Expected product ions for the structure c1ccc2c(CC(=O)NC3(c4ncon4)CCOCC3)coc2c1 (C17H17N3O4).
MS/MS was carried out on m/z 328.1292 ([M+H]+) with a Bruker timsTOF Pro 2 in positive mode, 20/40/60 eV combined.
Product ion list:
71.025 3 C2H3N2O+
77.040 7 C6H5+
83.050 3 C5H7O+
100.076 11 C5H10NO+
103.055 14 C8H7+
105.071 3 C8H9+
123.056 55 C6H7N2O+
125.072 3 C6H9N2O+
131.050 100 C9H7O+
141.066 8 C6H9N2O2+
153.066 48 C7H9N2O2+
159.045 5 C10H7O2+
170.093 30 C7H12N3O2+
176.071 17 C10H10NO2+
258.113 2 C15H16NO3+
328.130 12 C17H18N3O4+
